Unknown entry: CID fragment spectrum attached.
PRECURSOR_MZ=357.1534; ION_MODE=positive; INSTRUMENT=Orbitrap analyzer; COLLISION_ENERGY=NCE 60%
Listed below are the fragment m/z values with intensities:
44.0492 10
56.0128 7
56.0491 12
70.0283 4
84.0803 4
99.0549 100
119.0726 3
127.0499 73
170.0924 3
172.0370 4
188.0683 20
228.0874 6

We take [M+H]+, so the intact neutral weighs 357.1534 - 1.0073 = 356.1461 Da.
Of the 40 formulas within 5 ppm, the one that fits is C16H19F3N4O2 (+0.3 ppm, RDBE 8).
Sub-formulas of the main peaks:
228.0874 C11H11F3N2+, loss of C5H9N2O2
188.0683 C9H9F3N+, loss of C7H11N3O2
127.0499 C5H7N2O2+, loss of C11H13F3N2
99.0549 C4H7N2O+, loss of C12H13F3N2O
84.0803 C5H10N+, loss of C11H10F3N3O2
70.0283 C3H4NO+, loss of C13H16F3N3O
56.0491 C3H6N+, loss of C13H14F3N3O2
56.0128 C2H2NO+, loss of C14H18F3N3O
44.0492 C2H6N+, loss of C14H14F3N3O2
Structural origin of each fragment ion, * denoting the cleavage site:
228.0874 *N1CCN(c2cccc(C(F)(F)F)c2)CC1
127.0499 *CCN1C(=O)CNC1=O
The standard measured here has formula C16H19F3N4O2 and structure O=C1CNC(=O)N1CCN1CCN(c2cccc(C(F)(F)F)c2)CC1.
